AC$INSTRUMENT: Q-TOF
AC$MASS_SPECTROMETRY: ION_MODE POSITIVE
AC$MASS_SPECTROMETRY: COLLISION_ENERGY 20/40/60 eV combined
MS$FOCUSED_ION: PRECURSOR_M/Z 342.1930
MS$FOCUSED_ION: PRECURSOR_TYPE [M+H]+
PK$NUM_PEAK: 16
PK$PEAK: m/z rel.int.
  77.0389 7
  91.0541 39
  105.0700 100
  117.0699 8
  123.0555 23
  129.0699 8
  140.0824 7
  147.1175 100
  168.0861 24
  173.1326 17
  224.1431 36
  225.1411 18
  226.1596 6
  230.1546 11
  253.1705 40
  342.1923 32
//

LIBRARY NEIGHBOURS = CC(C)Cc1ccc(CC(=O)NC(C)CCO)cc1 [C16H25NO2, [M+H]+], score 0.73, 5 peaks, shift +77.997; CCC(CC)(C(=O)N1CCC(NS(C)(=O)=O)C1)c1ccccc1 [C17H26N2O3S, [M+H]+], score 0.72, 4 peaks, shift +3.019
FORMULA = C18H23N5O2
FRAGMENTS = 230.1546 C15H20NO+; 147.1175 C11H15+; 117.0699 C9H9+; 105.0700 C8H9+; 91.0541 C7H7+
GROUPS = amide; benzene ring
SMILES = CC(C)Cc1ccc(CC(=O)N2CC(n3cc(C(N)=O)nn3)C2)cc1
